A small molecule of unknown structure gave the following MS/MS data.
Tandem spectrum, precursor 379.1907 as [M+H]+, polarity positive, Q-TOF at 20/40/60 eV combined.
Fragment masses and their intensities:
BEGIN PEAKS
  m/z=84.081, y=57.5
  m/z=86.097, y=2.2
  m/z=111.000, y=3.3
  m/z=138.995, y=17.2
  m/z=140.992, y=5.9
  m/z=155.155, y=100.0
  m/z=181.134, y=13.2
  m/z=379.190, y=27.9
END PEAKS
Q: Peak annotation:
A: 155.155 C9H19N2+, 138.995 C7H4ClO+, 84.081 C5H10N+
Q: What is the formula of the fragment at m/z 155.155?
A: C9H19N2+
Q: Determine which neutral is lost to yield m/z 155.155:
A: C10H9ClN2O2
Q: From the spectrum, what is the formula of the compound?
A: C19H27ClN4O2
Q: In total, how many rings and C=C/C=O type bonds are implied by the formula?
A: 8
Q: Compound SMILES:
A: c1cc(C(=O)NCCNC(=O)N2CCC(CN3CCCC3)C2)ccc1Cl
